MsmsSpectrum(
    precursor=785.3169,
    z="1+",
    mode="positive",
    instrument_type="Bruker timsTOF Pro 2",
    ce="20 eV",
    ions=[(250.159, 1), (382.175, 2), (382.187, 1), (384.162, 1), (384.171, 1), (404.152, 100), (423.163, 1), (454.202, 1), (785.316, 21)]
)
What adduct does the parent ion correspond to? [2M+Na]+
Formula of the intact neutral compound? C20H23N5OS
functional_groups: amide, primary amine, benzene ring, piperidine, pyrazole, thiazole
Which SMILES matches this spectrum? CC(N)C1CCCN(C(=O)c2csc(-c3cnn(-c4ccccc4)c3)n2)C1
